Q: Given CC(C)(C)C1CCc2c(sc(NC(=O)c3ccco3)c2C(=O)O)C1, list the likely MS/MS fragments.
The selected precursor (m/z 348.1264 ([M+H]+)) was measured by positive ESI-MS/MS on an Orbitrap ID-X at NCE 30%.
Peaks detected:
n, m/z (Th), Height, annotation
1, 330.116, 100, C18H20NO3S+
2, 95.012, 42, C5H3O2+
3, 236.110, 27, C13H18NOS+
4, 348.126, 19, C18H22NO4S+
5, 304.137, 17, C17H22NO2S+
6, 193.104, 6, C12H17S+
7, 137.041, 6, C8H9S+
8, 57.070, 5, C4H9+
9, 211.115, 5, C12H19OS+
10, 262.090, 4, C14H16NO2S+
